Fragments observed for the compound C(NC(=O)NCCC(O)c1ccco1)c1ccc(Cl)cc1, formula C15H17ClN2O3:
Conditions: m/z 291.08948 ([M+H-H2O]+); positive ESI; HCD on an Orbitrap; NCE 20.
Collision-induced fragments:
m/z 291.08939 4 (C15H16ClN2O2+); 125.01482 45 (C7H6Cl+); 124.07529 14 (C7H10NO+); 107.04870 100 (C7H7O+); 81.03321 2 (C5H5O+); 79.05383 5 (C6H7+); 56.04919 11 (C3H6N+)
